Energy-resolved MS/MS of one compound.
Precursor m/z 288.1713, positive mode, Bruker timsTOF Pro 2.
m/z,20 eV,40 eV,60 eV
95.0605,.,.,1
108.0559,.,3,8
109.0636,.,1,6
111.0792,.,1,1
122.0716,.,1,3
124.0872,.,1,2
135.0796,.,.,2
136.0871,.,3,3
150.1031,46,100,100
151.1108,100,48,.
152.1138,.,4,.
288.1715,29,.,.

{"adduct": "[M+H]+", "fragments": "150.1031 C8H12N3+", "formula": "C16H21N3O2", "smiles": "CCOc1ccc(OC(C)c2nnc3n2CCCC3)cc1"}
